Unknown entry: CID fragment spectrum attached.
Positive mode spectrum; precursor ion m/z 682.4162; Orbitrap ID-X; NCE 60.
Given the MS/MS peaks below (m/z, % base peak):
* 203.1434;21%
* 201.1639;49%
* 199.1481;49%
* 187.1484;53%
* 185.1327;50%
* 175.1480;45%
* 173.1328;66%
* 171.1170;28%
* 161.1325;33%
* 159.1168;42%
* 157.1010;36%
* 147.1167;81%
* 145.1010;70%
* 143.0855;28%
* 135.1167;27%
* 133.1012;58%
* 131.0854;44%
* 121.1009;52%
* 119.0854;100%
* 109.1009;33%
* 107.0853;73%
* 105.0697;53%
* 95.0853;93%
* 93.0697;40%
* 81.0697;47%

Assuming [M+NH4]+, what neutral mass results? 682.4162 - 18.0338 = 664.3824 Da.
Of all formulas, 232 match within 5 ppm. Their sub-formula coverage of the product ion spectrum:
C32H52F4N4O6 +0.1 ppm, 100%
C36H56O11 +0.2 ppm, 100%
C36H47F3N8O -0.2 ppm, 100%
Rather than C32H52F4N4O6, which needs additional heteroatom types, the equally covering C36H56O11 is selected (+0.2 ppm, RDBE 9).
Breaking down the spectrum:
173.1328 C13H17+, loss of C23H43NO11
147.1167 C11H15+, loss of C25H45NO11
145.1010 C11H13+, loss of C25H47NO11
133.1012 C10H13+, loss of C26H47NO11
119.0854 C9H11+, loss of C27H49NO11
107.0853 C8H11+, loss of C28H49NO11
95.0853 C7H11+, loss of C29H49NO11
What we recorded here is Ilexsaponin A1, with formula C36H56O11 and SMILES CC1CCC2(C(=O)OC3OC(CO)C(O)C(O)C3O)CCC3(C)C(=CCC4C5(C)CCC(O)C(C)(C(=O)O)C5CCC43C)C2C1(C)O.
Which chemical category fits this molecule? Prenol lipids / Terpene glycosides
Known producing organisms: Ilex pubescens, Ilex rotunda, Ilex pernyi and 6 more
